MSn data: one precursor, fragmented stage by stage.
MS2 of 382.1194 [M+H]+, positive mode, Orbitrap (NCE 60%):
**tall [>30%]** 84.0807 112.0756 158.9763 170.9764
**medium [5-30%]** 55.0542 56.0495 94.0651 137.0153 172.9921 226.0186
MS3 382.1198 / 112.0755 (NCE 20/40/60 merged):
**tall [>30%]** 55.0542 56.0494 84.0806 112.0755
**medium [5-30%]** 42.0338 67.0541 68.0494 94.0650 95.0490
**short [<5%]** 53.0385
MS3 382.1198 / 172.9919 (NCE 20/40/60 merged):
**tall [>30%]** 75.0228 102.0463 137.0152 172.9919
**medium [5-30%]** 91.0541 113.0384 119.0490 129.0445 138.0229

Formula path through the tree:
C17H22Cl2N5O+, minus C11H12Cl2N4 gives C6H10NO+
C17H22Cl2N5O+, minus C9H15N5O gives C8H7Cl2+
1. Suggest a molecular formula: C17H21Cl2N5O
2. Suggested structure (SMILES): c1(Cl)ccc(Cl)c(CCn2cc(CNC(=O)C3CCNCC3)nn2)c1
3. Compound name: N-({1-[2-(2,5-dichlorophenyl)ethyl]-1H-1,2,3-triazol-4-yl}methyl)piperidine-4-carboxamide
